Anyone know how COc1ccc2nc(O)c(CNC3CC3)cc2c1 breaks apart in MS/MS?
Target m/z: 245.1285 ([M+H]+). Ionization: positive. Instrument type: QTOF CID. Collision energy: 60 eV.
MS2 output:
77.039,0.09 <C6H5+>
89.039,0.11
90.047,0.20
103.055,0.07
115.054,0.05
116.050,0.08 <C8H6N+>
117.058,1.00 <C8H7N+>
132.044,0.05 <C8H6NO+>
133.065,0.04
145.053,0.20 <C9H7NO+>
160.076,0.06 <C10H10NO+>
172.041,0.06 <C10H6NO2+>
Ion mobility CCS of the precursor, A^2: 155.1
